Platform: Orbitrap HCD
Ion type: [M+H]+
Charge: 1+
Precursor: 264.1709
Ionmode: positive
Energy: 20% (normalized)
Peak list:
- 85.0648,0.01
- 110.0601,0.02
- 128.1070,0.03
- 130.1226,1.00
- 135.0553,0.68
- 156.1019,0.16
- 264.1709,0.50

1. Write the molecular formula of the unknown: C14H21N3O2
2. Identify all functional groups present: urea; pyridine
3. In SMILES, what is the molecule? c1(C)cnccc1NC(=O)N(CC)CC1CCCO1
